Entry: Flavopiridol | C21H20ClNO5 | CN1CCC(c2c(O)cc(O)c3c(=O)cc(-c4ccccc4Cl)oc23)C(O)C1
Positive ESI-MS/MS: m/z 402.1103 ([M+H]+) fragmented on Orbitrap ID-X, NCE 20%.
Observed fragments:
402.1105:100[C21H21ClNO5+] 384.0998:8[C21H19ClNO4+] 341.0575:38[C19H14ClO4+] 248.0915:4[C13H14NO4+] 222.1126:5 114.0911:7[C6H12NO+] 96.0805:4[C6H10N+] 70.0649:65[C4H8N+] 44.0494:5[C2H6N+]
